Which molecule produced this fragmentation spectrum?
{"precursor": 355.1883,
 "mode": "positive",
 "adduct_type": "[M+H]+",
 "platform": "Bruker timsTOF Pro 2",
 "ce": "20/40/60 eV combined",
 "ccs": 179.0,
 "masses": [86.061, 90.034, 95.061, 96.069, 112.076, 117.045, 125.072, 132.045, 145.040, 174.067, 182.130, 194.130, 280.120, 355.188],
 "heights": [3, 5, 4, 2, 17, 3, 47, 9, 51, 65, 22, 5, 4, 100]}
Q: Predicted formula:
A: C18H22N6O2
Q: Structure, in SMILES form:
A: O=c1[nH]c(NCC2OCCN(C)C2c2ccnn2C)nc2ccccc12
